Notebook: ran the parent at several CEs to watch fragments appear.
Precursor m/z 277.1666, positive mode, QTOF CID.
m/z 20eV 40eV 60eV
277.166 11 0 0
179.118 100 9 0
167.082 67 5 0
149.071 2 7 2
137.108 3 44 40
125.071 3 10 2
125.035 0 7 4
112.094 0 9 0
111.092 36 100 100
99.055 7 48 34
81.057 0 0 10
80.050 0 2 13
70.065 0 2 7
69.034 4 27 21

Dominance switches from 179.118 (C10H15N2O+) to 111.092 (C6H11N2+) across the collision energy range.
- What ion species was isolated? [M+H]+
- Based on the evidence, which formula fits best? C14H20N4O2
- Structure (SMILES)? c1(NC(=O)CC(C)n2nc(C)c(C)c2C)cc(C)on1
- What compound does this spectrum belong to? N-(5-methyl-1,2-oxazol-3-yl)-3-(3,4,5-trimethyl-1H-pyrazol-1-yl)butanamide
